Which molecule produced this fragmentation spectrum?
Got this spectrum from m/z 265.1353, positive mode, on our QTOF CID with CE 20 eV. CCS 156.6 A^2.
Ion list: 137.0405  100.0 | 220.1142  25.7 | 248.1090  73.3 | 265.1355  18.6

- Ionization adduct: [M+H]+
- Assigned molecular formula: C14H17FN2O2
- Write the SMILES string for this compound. Cc1ccc(F)c(C(=O)N2CCCC(C(N)=O)C2)c1
- State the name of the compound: 1-(2-fluoro-5-methylbenzoyl)piperidine-3-carboxamide
